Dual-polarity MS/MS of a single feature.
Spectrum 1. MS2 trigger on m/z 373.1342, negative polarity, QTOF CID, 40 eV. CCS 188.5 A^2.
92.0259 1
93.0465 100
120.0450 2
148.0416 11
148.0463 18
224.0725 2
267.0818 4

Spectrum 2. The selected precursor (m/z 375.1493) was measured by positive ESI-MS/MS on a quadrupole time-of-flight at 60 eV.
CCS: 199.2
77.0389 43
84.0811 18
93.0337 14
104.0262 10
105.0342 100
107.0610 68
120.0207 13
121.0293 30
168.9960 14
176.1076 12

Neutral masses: 374.1415 from 373.1342 as [M-H]-; 374.1420 from 375.1493 as [M+H]+.
Based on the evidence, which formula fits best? C18H22N4O3S
Peak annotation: from the [M-H]- precursor, 267.0818 C12H15N2O3S-; 93.0465 C5H5N2-
Suggested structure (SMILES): C1CCCN(S(=O)(=O)c2cccc(C(=O)NCCc3cnccn3)c2)C1
